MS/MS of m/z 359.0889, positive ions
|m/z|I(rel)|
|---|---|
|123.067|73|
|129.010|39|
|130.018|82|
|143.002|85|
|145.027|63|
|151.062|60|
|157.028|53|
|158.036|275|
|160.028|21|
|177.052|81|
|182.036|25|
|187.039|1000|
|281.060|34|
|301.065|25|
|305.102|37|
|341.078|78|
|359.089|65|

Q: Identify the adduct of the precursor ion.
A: [M+H]+
Q: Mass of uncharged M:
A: 358.0808
Q: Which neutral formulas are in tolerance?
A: C15H14ClF3N4O (+2.2 ppm), C13H19ClF3N2O2P (-2.4 ppm), C9H17F2N6O3PS (+7.7 ppm); 134 CHNOPSFCl formulas within 10 ppm
Q: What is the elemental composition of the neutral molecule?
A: C15H14ClF3N4O
Q: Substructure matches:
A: alcohol, benzene ring, pyrrolidine, pyrimidine, trifluoromethyl, aryl chloride
Q: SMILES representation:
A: Nc1ncnc(N2CC(O)CC2c2cccc(C(F)(F)F)c2)c1Cl
Q: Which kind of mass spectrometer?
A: Bruker timsTOF Pro 2
Q: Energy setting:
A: 40 eV
Q: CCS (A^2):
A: 175.9
